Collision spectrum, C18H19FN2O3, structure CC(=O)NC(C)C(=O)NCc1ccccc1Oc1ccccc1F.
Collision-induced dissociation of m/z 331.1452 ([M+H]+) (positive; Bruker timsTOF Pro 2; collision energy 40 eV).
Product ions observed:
mass: 152.062 153.070 159.061 173.077 181.066 183.061 199.055 200.062 201.072
abundance: 89 565 28 174 82 131 46 28 1000
Collision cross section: 248.5
